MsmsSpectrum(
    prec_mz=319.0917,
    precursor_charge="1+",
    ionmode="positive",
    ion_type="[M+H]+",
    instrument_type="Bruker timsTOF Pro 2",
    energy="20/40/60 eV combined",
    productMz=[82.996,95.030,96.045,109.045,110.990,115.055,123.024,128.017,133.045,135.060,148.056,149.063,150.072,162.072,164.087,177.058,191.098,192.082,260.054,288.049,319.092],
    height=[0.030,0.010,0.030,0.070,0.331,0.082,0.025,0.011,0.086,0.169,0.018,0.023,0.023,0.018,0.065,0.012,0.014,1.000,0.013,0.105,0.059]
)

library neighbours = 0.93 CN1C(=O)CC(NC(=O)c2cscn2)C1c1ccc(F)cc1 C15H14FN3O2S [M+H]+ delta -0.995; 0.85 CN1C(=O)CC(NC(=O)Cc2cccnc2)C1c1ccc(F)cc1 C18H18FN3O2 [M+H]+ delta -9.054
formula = C16H15FN2O2S
precursor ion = C16H16FN2O2S+
fragments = 288.049 C15H11FNO2S+; 192.082 C11H11FNO+; 135.060 C9H8F+; 133.045 C9H6F+; 110.990 C5H3OS+
diagnostic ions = 109.045 = fluorobenzyl
smiles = C(=O)(NC1CC(=O)N(C)C1c1ccc(F)cc1)c1ccsc1
